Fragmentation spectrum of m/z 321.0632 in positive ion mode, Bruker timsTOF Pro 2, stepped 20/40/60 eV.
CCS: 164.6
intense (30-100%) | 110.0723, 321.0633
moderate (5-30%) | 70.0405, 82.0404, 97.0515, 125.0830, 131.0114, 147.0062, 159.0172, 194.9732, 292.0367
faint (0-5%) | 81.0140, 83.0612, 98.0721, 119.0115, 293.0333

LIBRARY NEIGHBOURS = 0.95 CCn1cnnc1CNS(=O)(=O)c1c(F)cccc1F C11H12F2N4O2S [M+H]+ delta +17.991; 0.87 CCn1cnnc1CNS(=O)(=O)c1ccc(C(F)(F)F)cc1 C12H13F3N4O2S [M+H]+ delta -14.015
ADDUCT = [M+H]+
CANDIDATE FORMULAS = C10H14Cl2N6O2 (+1.2 ppm), C11H11F3N4O2S (+1.4 ppm), C14H5FN8O (-3.5 ppm), C16H9ClN6 (-5.6 ppm), C18H15Cl2F (+7.6 ppm); 87 CHNOPSFCl formulas within 10 ppm
FORMULA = C11H11F3N4O2S
NAME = N-[(4-ethyl-4H-1,2,4-triazol-3-yl)methyl]-2,3,4-trifluorobenzene-1-sulfonamide
SMILES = CCn1cnnc1CNS(=O)(=O)c1ccc(F)c(F)c1F
